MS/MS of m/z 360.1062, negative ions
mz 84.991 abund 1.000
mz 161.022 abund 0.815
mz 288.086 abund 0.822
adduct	[M-H]-
candidate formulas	C16H18F3NO5 (-0.6 ppm), C9H15F4N7O4 (+3.6 ppm), C16H19ClF3N3O (-9.4 ppm), C13H22F3NO5S (-10.0 ppm); 93 CHNOPSFCl formulas within 10 ppm
formula	C16H18F3NO5
precursor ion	C16H17F3NO5-
groups	carboxylic acid, amide, benzene ring, trifluoromethyl
smiles	O=C(O)CCN(C(=O)c1ccc(OC(F)(F)F)cc1)C1CCOCC1
name	3-[N-(oxan-4-yl)-1-[4-(trifluoromethoxy)phenyl]formamido]propanoic acid
instrument	Bruker timsTOF Pro 2
collision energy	40 eV
ccs	183.8
